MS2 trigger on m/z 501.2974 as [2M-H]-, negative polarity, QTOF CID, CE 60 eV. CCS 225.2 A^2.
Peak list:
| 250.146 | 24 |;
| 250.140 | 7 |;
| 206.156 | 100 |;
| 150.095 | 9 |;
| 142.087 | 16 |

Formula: C14H21NO3
Fragments: 250.146 C14H20NO3-; 206.156 C13H20NO-; 142.087 C7H12NO2-
Smiles: CC1CCC(C(=O)O)CN1C(=O)C1CC=CCC1
